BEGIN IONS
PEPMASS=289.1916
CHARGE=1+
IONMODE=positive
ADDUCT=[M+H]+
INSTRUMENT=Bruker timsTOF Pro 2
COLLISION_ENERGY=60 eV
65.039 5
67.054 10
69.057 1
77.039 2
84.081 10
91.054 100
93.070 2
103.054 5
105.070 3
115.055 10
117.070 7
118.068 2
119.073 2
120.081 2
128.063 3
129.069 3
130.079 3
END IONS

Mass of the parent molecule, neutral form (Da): 288.1838
What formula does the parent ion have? C17H25N2O2+
Diagnostic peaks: 91.054 = benzyl/tropylium
Deduce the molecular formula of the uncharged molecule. C17H24N2O2
What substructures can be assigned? alcohol, urea, benzene ring
Candidate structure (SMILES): C1CCC1(O)CNC(=O)NC(Cc1ccccc1)C1CC1
Identified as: 1-(1-cyclopropyl-2-phenylethyl)-3-[(1-hydroxycyclobutyl)methyl]urea
